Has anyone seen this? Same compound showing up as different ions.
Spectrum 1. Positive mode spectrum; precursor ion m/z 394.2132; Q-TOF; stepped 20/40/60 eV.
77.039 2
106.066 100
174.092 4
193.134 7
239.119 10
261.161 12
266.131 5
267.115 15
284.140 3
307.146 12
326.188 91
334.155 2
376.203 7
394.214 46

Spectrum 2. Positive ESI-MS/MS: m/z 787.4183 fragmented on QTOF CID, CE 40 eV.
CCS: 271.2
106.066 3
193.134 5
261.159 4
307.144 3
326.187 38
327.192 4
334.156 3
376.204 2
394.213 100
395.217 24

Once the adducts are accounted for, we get 393.2059 from 394.2132 as [M+H]+; 393.2055 from 787.4183 as [2M+H]+.
{"formula": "C23H27N3O3", "fragments": "from the [2M+H]+ precursor, 394.213 C23H28N3O3+; 326.187 C19H24N3O2+; 193.134 C11H17N2O+; 106.066 C7H8N+", "smiles": "CC(C)NC(=O)Cc1ccc(NC(=O)Cc2ccc(NC(=O)C3CC3)cc2)cc1"}
